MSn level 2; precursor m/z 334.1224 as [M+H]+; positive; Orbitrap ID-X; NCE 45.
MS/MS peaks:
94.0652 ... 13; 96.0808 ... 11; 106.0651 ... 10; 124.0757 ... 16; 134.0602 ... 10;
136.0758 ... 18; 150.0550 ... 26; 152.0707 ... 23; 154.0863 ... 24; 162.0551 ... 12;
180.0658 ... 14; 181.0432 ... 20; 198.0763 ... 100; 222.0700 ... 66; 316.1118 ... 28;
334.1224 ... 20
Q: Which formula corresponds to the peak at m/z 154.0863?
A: C8H12NO2+
Q: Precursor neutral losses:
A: H2O (water) to 316.1118
Q: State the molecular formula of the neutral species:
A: C16H19N3O3S
Q: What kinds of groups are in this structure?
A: amide, thiazole
Q: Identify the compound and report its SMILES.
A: O=C(Nc1nc2c(s1)CCCC2)c1coc(C2CCOCC2)n1
